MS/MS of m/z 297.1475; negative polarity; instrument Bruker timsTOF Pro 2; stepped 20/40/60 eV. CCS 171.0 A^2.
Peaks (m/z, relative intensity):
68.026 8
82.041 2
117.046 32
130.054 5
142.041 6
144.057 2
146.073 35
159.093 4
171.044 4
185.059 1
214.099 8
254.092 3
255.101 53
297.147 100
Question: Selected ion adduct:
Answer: [M-H]-
Question: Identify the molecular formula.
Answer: C15H18N6O
Question: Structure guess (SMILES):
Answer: CC(C)n1c(CNC(=O)Cn2cncn2)nc2ccccc21
